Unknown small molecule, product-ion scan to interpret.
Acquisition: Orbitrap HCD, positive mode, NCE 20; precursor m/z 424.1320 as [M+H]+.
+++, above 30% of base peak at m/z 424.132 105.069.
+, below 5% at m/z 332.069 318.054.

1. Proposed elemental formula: C22H21N3O4S
2. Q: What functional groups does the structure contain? lactam; sulfonamide; benzene ring; pyridine
3. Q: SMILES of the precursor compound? CCN1C(=O)c2cc(S(=O)(=O)NCc3cccc(C)c3)ccc2Oc2cccnc21
